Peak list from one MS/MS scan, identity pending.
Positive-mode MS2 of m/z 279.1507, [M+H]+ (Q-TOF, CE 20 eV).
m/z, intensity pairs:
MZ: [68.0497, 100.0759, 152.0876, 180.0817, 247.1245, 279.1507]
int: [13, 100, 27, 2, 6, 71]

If [M+H]+ is correct, the neutral compound is 279.1507 - 1.0073 = 278.1434 Da.
Candidates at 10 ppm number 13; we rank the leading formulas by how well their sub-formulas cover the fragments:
C15H19FN2O2 +1.3 ppm, 98%
C8H16F2N8O +6.9 ppm, 78%
C10H22N4O3S +7.8 ppm, 78%
Highest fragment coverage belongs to C15H19FN2O2, which deviates by +1.3 ppm and has RDBE 7.
Taking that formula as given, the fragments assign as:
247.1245 C14H16FN2O+, loss of methanol (CH4O)
152.0876 C9H11FN+, loss of C6H9NO2
100.0759 C5H10NO+, loss of C10H10FNO
68.0497 C4H6N+, loss of C11H14FNO2
Parts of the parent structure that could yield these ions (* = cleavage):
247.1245 *C1CNC(C(=O)N2CCc3cc(F)ccc3C2)C1
152.0876 *N1CCc2cc(F)ccc2C1
100.0759 *C1CC(OC)CN1
68.0497 *C1CNC(*)C1
Confirmed: COC1CNC(C(=O)N2CCc3cc(F)ccc3C2)C1 (C15H19FN2O2).
